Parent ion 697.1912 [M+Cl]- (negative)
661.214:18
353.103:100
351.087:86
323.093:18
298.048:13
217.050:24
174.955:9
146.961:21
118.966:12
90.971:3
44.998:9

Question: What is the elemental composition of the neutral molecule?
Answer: C32H38O15
Question: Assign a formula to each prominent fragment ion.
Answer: 661.214 C32H37O15-; 353.103 C20H17O6-; 351.087 C20H15O6-; 323.093 C19H15O5-; 44.998 CHO2-
Question: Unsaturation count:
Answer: 14
Question: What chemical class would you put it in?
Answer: Flavonoids
Question: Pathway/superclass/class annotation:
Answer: Shikimates and Phenylpropanoids; Flavonoids
Question: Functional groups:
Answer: phenol, alcohol, glycoside, benzene ring, prenyl
Question: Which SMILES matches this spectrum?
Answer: CC(C)=CCc1c(OC2OC(CO)C(O)C(O)C2O)cc(O)c2c(=O)c(OC3OC(C)C(O)C(O)C3O)c(-c3ccc(O)cc3)oc12
Question: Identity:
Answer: Epimedoside A
Question: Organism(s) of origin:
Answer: Epimedium diphyllum, Vancouveria hexandra, Epimedium sagittatum, among others
Question: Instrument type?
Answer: Orbitrap ID-X, MSn scans merged into one pseudo-MS2
Question: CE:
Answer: merged NCE 15/20/40/60
